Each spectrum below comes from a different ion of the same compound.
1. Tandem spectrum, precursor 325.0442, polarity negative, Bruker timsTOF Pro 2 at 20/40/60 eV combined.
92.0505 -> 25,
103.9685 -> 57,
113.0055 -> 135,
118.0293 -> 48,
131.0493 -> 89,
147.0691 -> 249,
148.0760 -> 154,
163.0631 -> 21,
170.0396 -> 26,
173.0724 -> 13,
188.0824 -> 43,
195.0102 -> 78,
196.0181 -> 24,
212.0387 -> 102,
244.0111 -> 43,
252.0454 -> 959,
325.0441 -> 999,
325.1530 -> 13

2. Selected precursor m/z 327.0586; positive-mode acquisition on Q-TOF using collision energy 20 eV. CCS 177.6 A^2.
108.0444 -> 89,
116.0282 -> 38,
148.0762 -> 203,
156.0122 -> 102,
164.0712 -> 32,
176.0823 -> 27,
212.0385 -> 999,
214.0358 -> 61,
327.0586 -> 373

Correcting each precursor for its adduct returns 326.0515 from 325.0442 as [M-H]-; 326.0513 from 327.0586 as [M+H]+.
Q: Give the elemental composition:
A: C12H14N4O3S2
Q: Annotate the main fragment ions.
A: from the [M+H]+ precursor, 212.0385 C9H10NO3S+, 156.0122 C6H6NO2S+, 148.0762 C9H10NO+, 116.0282 C3H6N3S+
Q: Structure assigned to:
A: N-{4-[(5-methyl-1,3,4-thiadiazol-2-yl)sulfamoyl]phenyl}propanamide
Q: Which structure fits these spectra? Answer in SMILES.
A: c1cc(NC(=O)CC)ccc1S(=O)(=O)Nc1nnc(C)s1
